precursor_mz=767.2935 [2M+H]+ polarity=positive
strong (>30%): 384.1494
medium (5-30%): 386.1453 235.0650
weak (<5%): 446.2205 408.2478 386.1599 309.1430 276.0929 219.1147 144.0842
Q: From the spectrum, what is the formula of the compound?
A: C19H21N5O2S
Q: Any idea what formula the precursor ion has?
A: C38H43N10O4S2+
Q: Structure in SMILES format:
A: COc1ccccc1C1CNCCN1C(=O)c1cnc(-c2cnn(C)c2)s1
Q: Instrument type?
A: Bruker timsTOF Pro 2
Q: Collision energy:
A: 20/40/60 eV combined
Q: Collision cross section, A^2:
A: 266.6
